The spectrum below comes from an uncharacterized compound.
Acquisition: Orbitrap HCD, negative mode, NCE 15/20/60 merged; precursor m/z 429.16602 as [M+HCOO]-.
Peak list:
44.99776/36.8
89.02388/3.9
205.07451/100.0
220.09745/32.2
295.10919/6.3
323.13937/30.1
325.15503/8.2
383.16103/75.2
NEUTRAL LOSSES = CH2O2 (formic acid from the adduct) to 383.16103
FORMULA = C21H24N2O5
SMILES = COc1ccc(NC(=O)COc2ccc(C(=O)N3CCCC3)cc2OC)cc1
